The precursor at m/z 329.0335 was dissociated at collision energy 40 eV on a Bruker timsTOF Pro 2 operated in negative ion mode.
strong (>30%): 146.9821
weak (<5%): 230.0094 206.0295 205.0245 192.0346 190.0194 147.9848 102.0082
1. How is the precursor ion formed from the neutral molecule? [M-H]-
2. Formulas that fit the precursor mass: C14H13ClF2N2OS (+0.8 ppm), C11H11ClF4N2O3 (+4.1 ppm), C14H7F5N2O2 (-6.0 ppm), C9H13F3N4O2S2 (-7.4 ppm), C11H8F6N2O3 (-9.5 ppm); 103 CHNOPSFCl formulas within 10 ppm
3. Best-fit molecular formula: C14H13ClF2N2OS
4. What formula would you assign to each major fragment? 146.9821 C6H2ClF2-
5. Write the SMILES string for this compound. CCC(C)(NC(=O)c1ccc(Cl)c(F)c1F)c1nccs1
